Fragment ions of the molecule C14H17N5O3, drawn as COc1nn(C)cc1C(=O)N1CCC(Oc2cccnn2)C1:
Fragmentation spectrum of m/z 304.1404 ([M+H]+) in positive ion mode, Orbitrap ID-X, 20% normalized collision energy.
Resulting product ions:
large (above 30% of base peak): 139.0501
medium (5-30%): 304.1408	208.1081	149.0708
small (below 5%): 113.0708
